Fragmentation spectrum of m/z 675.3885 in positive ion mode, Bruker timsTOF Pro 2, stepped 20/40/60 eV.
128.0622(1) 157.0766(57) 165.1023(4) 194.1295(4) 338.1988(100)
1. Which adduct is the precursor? [2M+H]+
2. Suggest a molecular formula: C19H23N5O
3. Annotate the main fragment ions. 338.1988 C19H24N5O+, 194.1295 C10H16N3O+, 157.0766 C10H9N2+
4. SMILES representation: CCn1cc(C(=O)NCc2ccc(-c3ccn[nH]3)cc2)c(C(C)C)n1
